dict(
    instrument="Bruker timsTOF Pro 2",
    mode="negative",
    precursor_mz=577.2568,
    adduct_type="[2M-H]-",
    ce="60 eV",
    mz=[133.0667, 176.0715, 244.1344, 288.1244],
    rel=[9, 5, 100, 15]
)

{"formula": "C16H19NO4", "smiles": "O=C(O)C1CCCN(C(=O)c2ccc3c(c2)CCOC3)C1"}
